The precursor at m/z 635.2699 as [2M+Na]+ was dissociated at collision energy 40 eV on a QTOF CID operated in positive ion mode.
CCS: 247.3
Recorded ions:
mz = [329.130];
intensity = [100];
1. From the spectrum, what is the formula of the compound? C16H22N2O2S
